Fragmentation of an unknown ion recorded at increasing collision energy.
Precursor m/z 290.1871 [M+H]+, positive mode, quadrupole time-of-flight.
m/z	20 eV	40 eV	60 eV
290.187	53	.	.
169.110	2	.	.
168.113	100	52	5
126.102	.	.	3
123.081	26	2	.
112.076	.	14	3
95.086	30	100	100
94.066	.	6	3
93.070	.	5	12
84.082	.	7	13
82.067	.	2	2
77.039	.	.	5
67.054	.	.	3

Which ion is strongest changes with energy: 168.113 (C8H14N3O+) at the low end, 95.086 (C7H11+) at the high end.
Formula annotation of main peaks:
168.113 C8H14N3O+; 123.081 C8H11O+; 112.076 C6H10NO+; 95.086 C7H11+; 93.070 C7H9+; 84.082 C5H10N+
Identify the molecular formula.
C16H23N3O2
Predicted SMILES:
Cc1noc(C2CCN(C(=O)C3CC4CCC3C4)CC2)n1
